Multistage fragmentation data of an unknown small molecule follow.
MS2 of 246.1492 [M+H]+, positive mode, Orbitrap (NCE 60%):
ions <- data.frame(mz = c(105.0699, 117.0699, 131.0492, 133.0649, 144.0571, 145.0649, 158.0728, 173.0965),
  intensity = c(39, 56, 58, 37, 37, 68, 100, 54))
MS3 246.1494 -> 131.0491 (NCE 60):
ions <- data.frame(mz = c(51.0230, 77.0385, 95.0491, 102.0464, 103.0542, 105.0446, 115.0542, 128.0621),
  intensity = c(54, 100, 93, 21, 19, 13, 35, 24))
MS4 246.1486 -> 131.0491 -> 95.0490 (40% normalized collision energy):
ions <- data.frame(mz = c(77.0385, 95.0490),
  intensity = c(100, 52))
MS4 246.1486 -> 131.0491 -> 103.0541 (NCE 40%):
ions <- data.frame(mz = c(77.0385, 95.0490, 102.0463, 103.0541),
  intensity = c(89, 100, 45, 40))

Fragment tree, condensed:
C15H20NO2+ -(C6H13NO)-> C9H7O+ -(C3)-> C6H7O+
C15H20NO2+ -(C6H13NO)-> C9H7O+ -(CO)-> C8H7+
Formula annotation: C15H19NO2. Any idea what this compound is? Tasimelteon. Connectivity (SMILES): CCC(=O)NCC1CC1c1cccc2c1CCO2.
